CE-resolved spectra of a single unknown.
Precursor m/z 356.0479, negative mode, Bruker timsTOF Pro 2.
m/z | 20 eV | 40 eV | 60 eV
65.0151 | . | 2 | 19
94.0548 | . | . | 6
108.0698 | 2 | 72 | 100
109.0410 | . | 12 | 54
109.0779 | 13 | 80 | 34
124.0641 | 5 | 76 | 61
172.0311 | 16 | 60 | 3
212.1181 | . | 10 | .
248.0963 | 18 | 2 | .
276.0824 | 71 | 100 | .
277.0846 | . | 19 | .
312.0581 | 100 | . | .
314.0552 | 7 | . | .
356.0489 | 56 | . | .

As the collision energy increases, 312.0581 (C13H15ClN3O2S-) gives way to 108.0698 (C6H8N2-) as the dominant ion.
1. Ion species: [M-H]-
2. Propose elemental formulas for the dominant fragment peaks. 312.0581 C13H15ClN3O2S-, 276.0824 C13H14N3O2S-, 109.0779 C6H9N2-, 108.0698 C6H8N2-, 65.0151 C3HN2-
3. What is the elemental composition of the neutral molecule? C14H16ClN3O4S
4. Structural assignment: Cc1cc(Cl)c(C(=O)O)cc1NS(=O)(=O)c1c[nH]c(C(C)C)n1
